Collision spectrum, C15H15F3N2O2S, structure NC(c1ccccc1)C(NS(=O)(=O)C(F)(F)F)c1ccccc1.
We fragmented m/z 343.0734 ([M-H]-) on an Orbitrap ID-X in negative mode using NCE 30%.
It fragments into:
(64.9697, 115) <HO2S->,(82.9602, 31),(132.9568, 1000),(168.0115, 521),(237.0066, 142)
